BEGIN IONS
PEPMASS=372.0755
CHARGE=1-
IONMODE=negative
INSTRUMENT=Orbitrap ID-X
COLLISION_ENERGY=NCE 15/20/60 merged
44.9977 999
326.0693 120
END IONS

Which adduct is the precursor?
[M+HCOO]-
Which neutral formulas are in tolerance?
C17H14ClN3O2 (-0.5 ppm), C9H16Cl2FN7O (-1.4 ppm), C10H19ClF4NO2P (-1.6 ppm), C9H11FN9O2P (+4.8 ppm); 32 CHNOPSFCl formulas within 5 ppm
What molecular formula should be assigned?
C17H14ClN3O2
Can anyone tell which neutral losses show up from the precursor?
CH2O2 (formic acid from the adduct) to 326.0693
Does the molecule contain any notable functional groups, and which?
amide; benzene ring; pyridine; aryl chloride
Structure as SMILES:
O=C(Cc1cc(-c2ccc(Cl)cc2)on1)NCc1ccccn1
